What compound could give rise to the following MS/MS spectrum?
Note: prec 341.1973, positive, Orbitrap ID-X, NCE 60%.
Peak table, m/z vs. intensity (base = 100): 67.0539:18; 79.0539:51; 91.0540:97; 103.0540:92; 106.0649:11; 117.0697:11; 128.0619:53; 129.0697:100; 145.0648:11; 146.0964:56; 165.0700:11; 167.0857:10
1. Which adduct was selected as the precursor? [M+H]+
2. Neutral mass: 340.1899
3. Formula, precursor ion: C19H25N4O2+
4. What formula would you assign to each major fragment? 146.0964 C10H12N+; 103.0540 C8H7+; 91.0540 C7H7+; 79.0539 C6H7+; 67.0539 C5H7+
5. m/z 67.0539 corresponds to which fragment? C5H7+
6. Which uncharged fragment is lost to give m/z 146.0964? C9H13N3O2
7. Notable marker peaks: 91.0540 = benzyl/tropylium
8. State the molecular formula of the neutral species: C19H24N4O2
9. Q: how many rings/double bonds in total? 10
10. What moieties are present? amide; alcohol; benzene ring
11. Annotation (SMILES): c1(C2(O)CCCCC2)cn(C(C(=O)NC2CC2)c2ccccc2)nn1
